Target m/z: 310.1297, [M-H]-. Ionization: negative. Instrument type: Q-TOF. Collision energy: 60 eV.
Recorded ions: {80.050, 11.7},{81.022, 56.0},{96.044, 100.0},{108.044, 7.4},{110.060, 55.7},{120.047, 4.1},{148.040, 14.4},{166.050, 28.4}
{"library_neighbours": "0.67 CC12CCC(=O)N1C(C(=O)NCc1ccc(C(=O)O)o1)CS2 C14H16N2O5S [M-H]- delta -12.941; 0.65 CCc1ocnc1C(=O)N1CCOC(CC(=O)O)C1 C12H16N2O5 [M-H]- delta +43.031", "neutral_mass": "311.1369", "formula": "C15H21NO6", "smiles": "O1CCCC1COC(C)C(=O)NCc1cc(C(=O)O)c(C)o1"}
